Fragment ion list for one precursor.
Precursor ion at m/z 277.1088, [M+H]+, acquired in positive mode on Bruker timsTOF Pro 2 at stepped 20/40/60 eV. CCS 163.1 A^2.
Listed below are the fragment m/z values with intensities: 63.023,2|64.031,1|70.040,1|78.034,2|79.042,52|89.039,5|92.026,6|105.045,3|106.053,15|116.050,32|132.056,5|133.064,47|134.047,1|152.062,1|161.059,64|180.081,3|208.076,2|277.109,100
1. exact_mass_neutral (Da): 276.1011
2. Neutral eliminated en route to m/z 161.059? C8H6N
3. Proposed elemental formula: C16H12N4O
4. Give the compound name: 2-{[3-(1H-1,2,4-triazol-1-yl)phenoxy]methyl}benzonitrile
5. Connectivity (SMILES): N#Cc1ccccc1COc1cccc(-n2cncn2)c1
